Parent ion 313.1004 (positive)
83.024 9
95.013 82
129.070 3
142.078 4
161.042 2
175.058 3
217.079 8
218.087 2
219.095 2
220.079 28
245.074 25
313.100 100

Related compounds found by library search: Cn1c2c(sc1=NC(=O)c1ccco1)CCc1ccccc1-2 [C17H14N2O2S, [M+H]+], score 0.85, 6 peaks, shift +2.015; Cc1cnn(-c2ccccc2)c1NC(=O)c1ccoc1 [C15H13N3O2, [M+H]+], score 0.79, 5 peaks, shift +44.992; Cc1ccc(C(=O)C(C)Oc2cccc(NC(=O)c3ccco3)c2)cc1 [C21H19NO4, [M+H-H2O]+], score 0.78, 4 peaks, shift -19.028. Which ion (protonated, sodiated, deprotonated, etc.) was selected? [M+H]+. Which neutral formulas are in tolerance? C17H16N2O2S (-0.4 ppm), C9H20N4O4S2 (+1.7 ppm), C8H16F4N2O6 (-4.2 ppm); 28 CHNOPSFCl formulas within 5 ppm. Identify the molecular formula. C17H16N2O2S. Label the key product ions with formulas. 245.074 C13H13N2OS+; 217.079 C12H13N2S+; 95.013 C5H3O2+. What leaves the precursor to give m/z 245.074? C4H4O. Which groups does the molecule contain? benzene ring, furan, thiazole. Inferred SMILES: Cc1ccc(-c2c(C)sc(=NC(=O)c3ccco3)n2C)cc1. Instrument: Orbitrap ID-X, MSn scans merged into one pseudo-MS2. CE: stepped or merged NCE 20/40/45/60.
